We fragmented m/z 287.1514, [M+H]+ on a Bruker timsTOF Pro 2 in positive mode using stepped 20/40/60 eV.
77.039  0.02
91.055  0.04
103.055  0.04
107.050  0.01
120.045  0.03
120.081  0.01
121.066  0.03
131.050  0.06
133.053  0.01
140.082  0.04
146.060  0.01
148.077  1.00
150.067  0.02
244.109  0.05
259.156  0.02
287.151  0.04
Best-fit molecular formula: C15H18N4O2
What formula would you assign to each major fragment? 244.109 C13H14N3O2+; 148.077 C9H10NO+; 140.082 C6H10N3O+; 131.050 C9H7O+; 121.066 C8H9O+; 103.055 C8H7+; 91.055 C7H7+
What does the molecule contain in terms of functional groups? amide; secondary amine; benzene ring; pyrazole
Write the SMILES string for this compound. n1cc(N(C)C(=O)C2NCCOc3ccccc32)cn1C
